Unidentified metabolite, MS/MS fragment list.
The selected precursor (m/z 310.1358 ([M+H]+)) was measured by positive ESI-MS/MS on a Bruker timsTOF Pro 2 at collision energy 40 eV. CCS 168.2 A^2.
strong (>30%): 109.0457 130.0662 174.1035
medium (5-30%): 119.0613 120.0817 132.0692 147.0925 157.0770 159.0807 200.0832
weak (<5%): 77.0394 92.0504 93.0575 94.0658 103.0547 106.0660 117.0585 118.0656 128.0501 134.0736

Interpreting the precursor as [M+H]+ gives M = 310.1358 - 1.0073, i.e. 309.1285 Da.
Accurate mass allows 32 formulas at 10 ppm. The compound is C18H16FN3O (+2.5 ppm, 12 rings plus double bonds).
Fragment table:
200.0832 C11H10N3O+, loss of C7H7F
109.0457 C7H6F+, loss of C11H11N3O; fluorobenzyl
Pieces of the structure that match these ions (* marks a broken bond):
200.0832 *C(=O)Nc1c(C)cnn1-c1ccccc1
109.0457 *Cc1cccc(F)c1
Record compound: 2-(3-fluorophenyl)-N-(4-methyl-1-phenyl-1H-pyrazol-5-yl)acetamide [C18H16FN3O] Cc1cnn(-c2ccccc2)c1NC(=O)Cc1cccc(F)c1
